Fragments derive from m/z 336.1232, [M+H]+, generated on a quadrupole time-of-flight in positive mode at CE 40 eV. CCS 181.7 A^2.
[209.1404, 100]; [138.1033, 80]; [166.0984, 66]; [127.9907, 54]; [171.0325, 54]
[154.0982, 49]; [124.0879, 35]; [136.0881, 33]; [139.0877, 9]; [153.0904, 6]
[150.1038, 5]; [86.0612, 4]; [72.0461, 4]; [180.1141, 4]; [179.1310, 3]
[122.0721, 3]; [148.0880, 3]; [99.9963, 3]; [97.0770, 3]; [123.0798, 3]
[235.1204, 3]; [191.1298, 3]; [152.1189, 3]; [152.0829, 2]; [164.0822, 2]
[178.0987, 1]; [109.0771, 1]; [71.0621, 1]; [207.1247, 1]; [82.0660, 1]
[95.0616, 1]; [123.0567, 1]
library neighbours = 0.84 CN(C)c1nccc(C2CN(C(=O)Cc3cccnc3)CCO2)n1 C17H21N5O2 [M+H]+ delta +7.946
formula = C15H18ClN5O2
fragments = 209.1404 C10H17N4O+; 138.1033 C7H12N3+; 127.9907 C5H3ClNO+
smiles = c1c(Cl)c[nH]c1C(=O)N1CCOC(c2ccnc(N(C)C)n2)C1
